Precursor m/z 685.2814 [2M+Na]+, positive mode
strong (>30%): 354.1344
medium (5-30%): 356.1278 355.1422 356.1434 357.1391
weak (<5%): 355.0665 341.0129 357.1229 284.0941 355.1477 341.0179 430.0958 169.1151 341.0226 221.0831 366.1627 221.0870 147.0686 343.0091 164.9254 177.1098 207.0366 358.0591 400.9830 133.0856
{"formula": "C18H22ClN3O", "precursor_ion": "C36H44Cl2N6NaO2+", "rdbe": "9", "smiles": "Cn1cc(CCC(=O)N2CCCC2Cc2ccccc2Cl)cn1", "instrument": "Bruker timsTOF Pro 2", "collision_energy": "40 eV", "ccs": "242.5"}
